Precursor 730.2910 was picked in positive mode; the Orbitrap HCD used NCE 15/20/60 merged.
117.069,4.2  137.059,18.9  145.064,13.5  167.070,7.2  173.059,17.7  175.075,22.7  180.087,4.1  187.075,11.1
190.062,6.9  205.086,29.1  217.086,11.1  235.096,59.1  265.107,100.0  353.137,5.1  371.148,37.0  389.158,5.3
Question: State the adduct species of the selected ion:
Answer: [M+NH4]+
Question: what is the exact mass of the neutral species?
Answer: 712.2578
Question: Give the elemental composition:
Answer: C33H44O17
Question: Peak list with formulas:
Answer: 371.148 C21H23O6+, 265.107 C14H17O5+, 235.096 C13H15O4+, 205.086 C12H13O3+, 175.075 C11H11O2+
Question: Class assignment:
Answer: Lignans, neolignans and related compounds > Lignan glycosides
Question: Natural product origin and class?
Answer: Shikimates and Phenylpropanoids; Lignans; Furofuranoid lignans
Question: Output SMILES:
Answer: COc1cc(C2OCC3C(c4cc(OC)c(OC5OC(CO)C(O)C(O)C5O)c(OC)c4)OCC23)ccc1OC1OC(CO)C(O)C(O)C1O
Question: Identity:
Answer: (+)-Medioresinol Di-O-
